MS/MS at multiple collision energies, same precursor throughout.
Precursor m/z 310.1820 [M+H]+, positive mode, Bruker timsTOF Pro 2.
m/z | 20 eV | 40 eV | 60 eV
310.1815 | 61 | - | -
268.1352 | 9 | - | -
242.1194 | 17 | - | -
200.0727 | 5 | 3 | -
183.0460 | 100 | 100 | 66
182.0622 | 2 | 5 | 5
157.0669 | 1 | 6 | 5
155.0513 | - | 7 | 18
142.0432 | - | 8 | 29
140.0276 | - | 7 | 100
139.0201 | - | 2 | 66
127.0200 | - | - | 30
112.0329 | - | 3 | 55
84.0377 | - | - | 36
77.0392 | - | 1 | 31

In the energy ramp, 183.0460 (C9H8FO3+) starts as the base peak and 140.0276 (C7H5FO2+) ends as it.
Fragments	242.1194 C12H17FNO3+, 183.0460 C9H8FO3+, 155.0513 C8H8FO2+, 142.0432 C7H7FO2+, 140.0276 C7H5FO2+, 139.0201 C7H4FO2+, 112.0329 C6H5FO+
Formula	C17H24FNO3
Smiles	COc1cc(F)c(C(=O)N(CC2CC2C)C(C)C)cc1OC
Name	2-fluoro-4,5-dimethoxy-N-[(2-methylcyclopropyl)methyl]-N-(propan-2-yl)benzamide
